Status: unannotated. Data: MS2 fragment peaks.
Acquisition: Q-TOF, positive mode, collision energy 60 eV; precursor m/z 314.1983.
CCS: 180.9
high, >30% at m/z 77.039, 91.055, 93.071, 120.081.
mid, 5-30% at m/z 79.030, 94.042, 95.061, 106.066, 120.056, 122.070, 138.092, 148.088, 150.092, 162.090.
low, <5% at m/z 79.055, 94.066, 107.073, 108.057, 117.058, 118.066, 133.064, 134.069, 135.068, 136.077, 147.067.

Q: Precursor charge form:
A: [M+H]+
Q: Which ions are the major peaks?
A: 122.070 C6H8N3+, 120.081 C8H10N+, 91.055 C7H7+
Q: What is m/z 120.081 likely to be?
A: C8H10N+
Q: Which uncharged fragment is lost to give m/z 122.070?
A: C11H16N2O
Q: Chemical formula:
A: C17H23N5O
Q: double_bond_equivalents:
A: 9
Q: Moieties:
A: methoxy; tertiary amine; aniline nitrogen; pyridine; piperazine
Q: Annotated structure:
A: COc1c(C)cnc(CN2CCN(c3cnccn3)CC2)c1C
Q: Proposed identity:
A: 2-{4-[(4-methoxy-3,5-dimethylpyridin-2-yl)methyl]piperazin-1-yl}pyrazine
